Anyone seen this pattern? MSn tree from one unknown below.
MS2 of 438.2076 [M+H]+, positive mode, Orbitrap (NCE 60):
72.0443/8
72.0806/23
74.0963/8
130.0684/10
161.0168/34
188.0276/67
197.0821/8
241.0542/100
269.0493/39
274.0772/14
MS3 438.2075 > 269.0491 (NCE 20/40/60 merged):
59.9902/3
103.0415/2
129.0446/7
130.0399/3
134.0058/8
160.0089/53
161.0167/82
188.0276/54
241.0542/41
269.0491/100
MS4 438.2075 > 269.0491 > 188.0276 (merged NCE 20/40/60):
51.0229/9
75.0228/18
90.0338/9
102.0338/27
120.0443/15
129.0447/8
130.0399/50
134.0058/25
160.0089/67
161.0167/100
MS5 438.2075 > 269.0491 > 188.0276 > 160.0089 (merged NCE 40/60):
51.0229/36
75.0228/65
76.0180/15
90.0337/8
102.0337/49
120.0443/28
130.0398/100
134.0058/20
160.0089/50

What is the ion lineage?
C22H28N7OS+ -(C9H19N3)-> C13H9N4OS+
Q: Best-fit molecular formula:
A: C22H27N7OS
Q: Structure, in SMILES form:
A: c1cccc2c1nc(SCC(=O)N(CC)CC)n1nc(CCn3nc(C)cc3C)nc21
